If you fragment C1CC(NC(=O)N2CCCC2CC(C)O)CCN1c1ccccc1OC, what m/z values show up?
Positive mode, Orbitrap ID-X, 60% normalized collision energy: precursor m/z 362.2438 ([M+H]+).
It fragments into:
[70.0284,25],[70.0648,80],[114.0547,32],[136.0753,76],[162.0910,59],[188.1068,23],[190.1224,100],[233.1284,52]
